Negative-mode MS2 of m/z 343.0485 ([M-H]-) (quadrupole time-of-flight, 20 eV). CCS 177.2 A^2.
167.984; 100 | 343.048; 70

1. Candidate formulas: C13H11F3N4O2S (+0.9 ppm), C10H18ClN2O7P (+5.1 ppm), C11H15ClF2N2O6 (-8.4 ppm); 122 CHNOPSFCl formulas within 10 ppm
2. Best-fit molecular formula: C13H11F3N4O2S
3. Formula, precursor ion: C13H10F3N4O2S-
4. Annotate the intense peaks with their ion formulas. 167.984 C3HF3N3S-
5. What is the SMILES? O=C(Nc1nnc(C(F)(F)F)s1)NC1CCc2c(O)cccc21
